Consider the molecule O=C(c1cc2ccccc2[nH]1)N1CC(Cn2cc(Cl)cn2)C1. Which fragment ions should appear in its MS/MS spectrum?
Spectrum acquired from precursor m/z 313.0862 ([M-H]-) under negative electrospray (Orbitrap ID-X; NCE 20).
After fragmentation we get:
100.991[10](C3H2ClN2-)  116.050[4](C8H6N-)  171.056[3](C10H7N2O-)  313.086[100](C16H14ClN4O-)
